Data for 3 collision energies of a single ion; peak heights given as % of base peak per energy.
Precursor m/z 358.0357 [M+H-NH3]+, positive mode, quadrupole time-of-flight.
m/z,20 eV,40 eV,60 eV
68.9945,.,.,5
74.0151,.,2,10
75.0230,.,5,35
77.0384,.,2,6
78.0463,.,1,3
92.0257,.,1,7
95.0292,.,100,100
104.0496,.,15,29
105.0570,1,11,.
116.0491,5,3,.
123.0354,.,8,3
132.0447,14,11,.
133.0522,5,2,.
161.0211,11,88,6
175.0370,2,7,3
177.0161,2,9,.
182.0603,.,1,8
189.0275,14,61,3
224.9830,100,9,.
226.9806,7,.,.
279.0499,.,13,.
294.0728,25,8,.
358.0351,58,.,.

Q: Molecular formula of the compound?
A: C15H13F3N2O4S
Q: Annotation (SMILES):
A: C(F)(F)(F)Oc1ccc(S(=O)(=O)N(C)c2ccccc2C(N)=O)cc1
